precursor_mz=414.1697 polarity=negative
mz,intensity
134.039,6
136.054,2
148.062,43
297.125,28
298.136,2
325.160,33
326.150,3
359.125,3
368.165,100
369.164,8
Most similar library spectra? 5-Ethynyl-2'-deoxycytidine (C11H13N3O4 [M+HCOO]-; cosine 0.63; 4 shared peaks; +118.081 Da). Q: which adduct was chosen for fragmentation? [M+HCOO]-. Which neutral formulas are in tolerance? C18H20FN7O (+0.4 ppm), C21H19N7 (+3.5 ppm), C12H25ClFN7O3 (+6.4 ppm); 65 CHNOPSFCl formulas within 10 ppm. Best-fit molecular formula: C18H20FN7O. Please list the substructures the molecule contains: amide; tertiary amine; benzene ring; piperazine; pyrazole; pyrimidine; aryl fluoride. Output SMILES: Cn1ncc2c(N3CCN(C(C(N)=O)c4ccc(F)cc4)CC3)ncnc21. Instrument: Bruker timsTOF Pro 2. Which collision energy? 20/40/60 eV combined. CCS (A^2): 202.5.
